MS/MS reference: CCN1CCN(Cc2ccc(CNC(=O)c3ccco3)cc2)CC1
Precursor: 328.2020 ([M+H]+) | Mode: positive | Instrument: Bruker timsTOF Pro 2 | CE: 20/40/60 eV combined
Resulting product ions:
**intense** 95.013 [C5H3O2+] / 214.087 [C13H12NO2+] / 328.203 [C19H26N3O2+]
**moderate** 91.055 [C7H7+] / 113.108 [C6H13N2+] / 118.066 [C8H8N+] / 128.062 [C10H8+] / 146.061 [C9H8NO+] / 171.081
**faint** 115.123 [C6H15N2+] / 143.085 [C11H11+] / 157.066 / 158.072
CCS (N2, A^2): 176.4
